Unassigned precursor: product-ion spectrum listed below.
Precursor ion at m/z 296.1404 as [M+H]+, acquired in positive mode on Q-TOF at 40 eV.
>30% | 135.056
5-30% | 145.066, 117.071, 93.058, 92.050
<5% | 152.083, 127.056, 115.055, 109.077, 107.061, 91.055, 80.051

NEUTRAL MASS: 295.1321
PRECURSOR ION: C17H18N3O2+
FRAGMENTS: 145.066 C10H9O+, 135.056 C7H7N2O+, 117.071 C9H9+, 93.058 C6H7N+, 92.050 C6H6N+
FORMULA: C17H17N3O2
RDBE: 11
GROUPS: urea; benzene ring; pyridine; furan
SMILES: CC(NC(=O)NCc1cccnc1)c1cc2ccccc2o1
NAME: 3-[1-(1-benzofuran-2-yl)ethyl]-1-[(pyridin-3-yl)methyl]urea
